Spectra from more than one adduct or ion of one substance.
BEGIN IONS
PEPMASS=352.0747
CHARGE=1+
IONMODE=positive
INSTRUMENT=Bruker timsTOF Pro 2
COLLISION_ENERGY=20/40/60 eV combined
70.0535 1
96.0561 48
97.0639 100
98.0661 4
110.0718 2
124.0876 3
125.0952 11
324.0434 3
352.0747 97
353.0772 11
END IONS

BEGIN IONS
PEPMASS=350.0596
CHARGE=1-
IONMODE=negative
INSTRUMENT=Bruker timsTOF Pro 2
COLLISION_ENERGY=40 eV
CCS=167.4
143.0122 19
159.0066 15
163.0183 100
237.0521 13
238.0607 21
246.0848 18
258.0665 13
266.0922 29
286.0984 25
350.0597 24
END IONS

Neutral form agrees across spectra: 351.0674 from 352.0747 as [M+H]+; 351.0669 from 350.0596 as [M-H]-.
Formula: C13H13F4N3O2S. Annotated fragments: from the [M+H]+ precursor, 96.0561 C4H6N3+. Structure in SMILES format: n1cc(C)c(NS(=O)(=O)c2ccc(C(F)(F)F)cc2F)n1CC.
